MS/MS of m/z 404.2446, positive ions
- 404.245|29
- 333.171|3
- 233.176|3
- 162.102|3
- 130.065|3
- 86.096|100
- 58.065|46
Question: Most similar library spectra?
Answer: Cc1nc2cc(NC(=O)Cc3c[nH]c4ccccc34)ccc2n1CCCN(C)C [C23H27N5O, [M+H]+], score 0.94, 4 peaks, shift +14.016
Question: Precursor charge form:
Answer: [M+H]+
Question: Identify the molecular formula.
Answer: C24H29N5O
Question: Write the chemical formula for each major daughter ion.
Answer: 333.171 C20H21N4O+, 130.065 C9H8N+, 86.096 C5H12N+, 58.065 C3H8N+
Question: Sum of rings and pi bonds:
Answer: 13
Question: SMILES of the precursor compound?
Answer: Cc1nc2cc(NC(=O)CCc3c[nH]c4ccccc34)ccc2n1CCCN(C)C
Question: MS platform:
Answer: Orbitrap ID-X, MSn scans merged into one pseudo-MS2
Question: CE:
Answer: merged NCE 20/30/40/60
